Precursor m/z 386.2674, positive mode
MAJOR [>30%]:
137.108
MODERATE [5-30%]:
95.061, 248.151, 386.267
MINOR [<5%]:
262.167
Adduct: [M+H]+
Candidate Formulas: C20H31N7O (+2.9 ppm), C12H35N9O3S (+4.6 ppm), C15H31F4N7 (+6.3 ppm), C13H36N7O4P (+9.0 ppm), C20H36FN3OS (+9.9 ppm); 26 CHNOPSFCl formulas within 10 ppm
Formula: C20H31N7O
Precursor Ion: C20H32N7O+
Smiles: CNC(=O)c1nc(C)c(C)c(N2CCC(NCc3cn(C(C)C)nc3C)C2)n1
Instrument: Bruker timsTOF Pro 2
Collision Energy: 20 eV
Ccs: 200.5
